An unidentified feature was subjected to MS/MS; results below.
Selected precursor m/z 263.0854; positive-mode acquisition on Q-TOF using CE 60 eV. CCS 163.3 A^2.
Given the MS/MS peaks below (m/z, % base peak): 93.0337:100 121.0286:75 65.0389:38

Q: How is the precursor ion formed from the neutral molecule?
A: [M+H]+
Q: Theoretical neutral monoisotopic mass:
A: 262.0776
Q: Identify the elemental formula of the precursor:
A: C13H15N2O2S+
Q: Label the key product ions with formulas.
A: 121.0286 C7H5O2+, 93.0337 C6H5O+, 65.0389 C5H5+
Q: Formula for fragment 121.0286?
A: C7H5O2+
Q: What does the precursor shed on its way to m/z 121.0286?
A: C6H10N2S
Q: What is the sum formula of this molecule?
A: C13H14N2O2S
Q: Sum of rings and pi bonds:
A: 8
Q: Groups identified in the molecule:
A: amide, benzene ring, thiazole
Q: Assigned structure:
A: CC(C)Oc1ccc(C(=O)Nc2nccs2)cc1
